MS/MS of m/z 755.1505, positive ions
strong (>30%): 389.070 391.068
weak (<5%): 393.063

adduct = [2M+Na]+
formula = C17H19ClN2O3S
precursor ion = C34H38Cl2N4NaO6S2+
instrument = Bruker timsTOF Pro 2
collision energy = stepped 20/40/60 eV
ccs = 277.8
